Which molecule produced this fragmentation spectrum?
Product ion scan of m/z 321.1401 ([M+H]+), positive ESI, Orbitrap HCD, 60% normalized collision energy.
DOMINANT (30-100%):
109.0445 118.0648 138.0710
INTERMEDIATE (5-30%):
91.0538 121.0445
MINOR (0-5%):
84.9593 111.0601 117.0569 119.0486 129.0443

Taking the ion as [M+H]+, the neutral mass is 321.1401 - 1.0073 = 320.1328 Da.
Tolerance 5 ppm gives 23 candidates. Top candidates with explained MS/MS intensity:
C12H19ClF2N6 +0.1 ppm, 99%
C20H17FN2O +1.0 ppm, 100%
C10H15F3N8O +2.3 ppm, 99%
C17H18F2N2O2 -2.5 ppm, 100%
C10H18F2N8S -4.7 ppm, 99%
In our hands C17H18F2N2O2 and C20H17FN2O covered the product ions equally; we went with C17H18F2N2O2 (-2.5 ppm, RDBE 9).
Peak-by-peak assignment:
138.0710 C8H9FN+, loss of C9H10FNO2
121.0445 C8H6F+, loss of C9H13FN2O2
118.0648 C8H8N+, loss of C9H11F2NO2
109.0445 C7H6F+, loss of C10H13FN2O2; fluorobenzyl
91.0538 C7H7+, loss of C10H12F2N2O2; benzyl/tropylium
Final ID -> COC(CNC(=O)NCc1ccc(F)cc1)c1cccc(F)c1 | C17H18F2N2O2
